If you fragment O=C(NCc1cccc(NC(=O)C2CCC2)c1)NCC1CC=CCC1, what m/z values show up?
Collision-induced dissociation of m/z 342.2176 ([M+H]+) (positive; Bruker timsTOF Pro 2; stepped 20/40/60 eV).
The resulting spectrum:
High at m/z 95.086 [C7H11+],112.112 [C7H14N+],188.107 [C12H14NO+],205.134 [C12H17N2O+].
Mid at m/z 67.054 [C5H7+],106.065 [C7H8N+],160.076 [C10H10NO+],342.218 [C20H28N3O2+].
Low at m/z 91.054 [C7H7+],93.070 [C7H9+],132.081 [C9H10N+],231.113 [C13H15N2O2+].
CCS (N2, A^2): 184.9
